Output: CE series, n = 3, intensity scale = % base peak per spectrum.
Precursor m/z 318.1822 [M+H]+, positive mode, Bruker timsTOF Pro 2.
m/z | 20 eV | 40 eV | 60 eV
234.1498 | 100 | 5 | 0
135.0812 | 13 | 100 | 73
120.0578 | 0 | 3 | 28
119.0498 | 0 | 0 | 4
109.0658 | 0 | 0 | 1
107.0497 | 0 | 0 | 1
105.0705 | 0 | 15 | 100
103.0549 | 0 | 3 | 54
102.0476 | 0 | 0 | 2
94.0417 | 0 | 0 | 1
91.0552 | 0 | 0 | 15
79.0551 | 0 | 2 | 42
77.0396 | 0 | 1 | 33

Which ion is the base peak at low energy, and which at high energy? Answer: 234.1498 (C14H20NO2+) and 105.0705 (C8H9+), respectively.
- Based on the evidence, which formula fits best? C17H23N3O3
- Structure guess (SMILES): COc1ccc(CCN2CCOC(C)C2c2nc(C)no2)cc1
